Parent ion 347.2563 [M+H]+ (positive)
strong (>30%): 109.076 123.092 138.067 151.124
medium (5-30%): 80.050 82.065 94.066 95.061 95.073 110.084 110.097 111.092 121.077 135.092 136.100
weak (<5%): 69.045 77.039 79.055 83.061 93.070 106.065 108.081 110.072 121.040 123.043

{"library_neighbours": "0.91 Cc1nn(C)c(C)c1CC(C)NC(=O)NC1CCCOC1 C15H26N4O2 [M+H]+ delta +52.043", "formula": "C18H30N6O", "precursor_ion": "C18H31N6O+", "fragments": "151.124 C9H15N2+; 138.067 C6H8N3O+; 136.100 C8H12N2+; 135.092 C8H11N2+; 123.092 C7H11N2+; 111.092 C6H11N2+; 109.076 C6H9N2+; 94.066 C6H8N+", "smiles": "Cc1nn(C)c(C)c1CC(C)NC(=O)Nc1c(C)nn(C(C)C)c1C", "instrument": "Bruker timsTOF Pro 2", "collision_energy": "60 eV", "ccs": "188.1"}
